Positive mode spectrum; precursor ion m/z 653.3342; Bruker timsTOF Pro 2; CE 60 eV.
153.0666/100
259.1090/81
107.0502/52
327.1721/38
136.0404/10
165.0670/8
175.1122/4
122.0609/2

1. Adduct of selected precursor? [2M+H]+
2. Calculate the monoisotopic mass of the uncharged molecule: 326.1630
3. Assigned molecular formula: C19H22N2O3
4. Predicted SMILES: Cn1ccc(C(=O)NCc2ccccc2OC2CCCC2)cc1=O
5. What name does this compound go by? N-{[2-(cyclopentyloxy)phenyl]methyl}-1-methyl-2-oxo-1,2-dihydropyridine-4-carboxamide
